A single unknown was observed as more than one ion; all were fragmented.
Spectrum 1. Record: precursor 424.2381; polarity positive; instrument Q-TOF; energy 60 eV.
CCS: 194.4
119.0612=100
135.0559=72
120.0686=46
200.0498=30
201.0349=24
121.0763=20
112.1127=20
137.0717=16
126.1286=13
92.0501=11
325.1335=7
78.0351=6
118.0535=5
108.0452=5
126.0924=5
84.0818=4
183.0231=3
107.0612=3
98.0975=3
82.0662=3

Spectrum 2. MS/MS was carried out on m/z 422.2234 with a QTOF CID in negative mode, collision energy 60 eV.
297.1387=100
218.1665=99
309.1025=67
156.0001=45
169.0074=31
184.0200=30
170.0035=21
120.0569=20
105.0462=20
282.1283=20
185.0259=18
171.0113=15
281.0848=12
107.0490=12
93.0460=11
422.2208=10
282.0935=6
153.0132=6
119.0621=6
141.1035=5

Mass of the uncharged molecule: 423.2308 from 424.2381 as [M+H]+, 423.2307 from 422.2234 as [M-H]-.
Molecular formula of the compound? C20H33N5O3S. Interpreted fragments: from the [M+H]+ precursor, 126.1286 C8H16N+, 121.0763 C7H9N2+, 120.0686 C7H8N2+, 119.0612 C7H7N2+, 112.1127 C7H14N+. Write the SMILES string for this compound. CC1CCN(CCNc2ccc(S(=O)(=O)NCCC3CC(=O)N(C)C3)cn2)CC1.
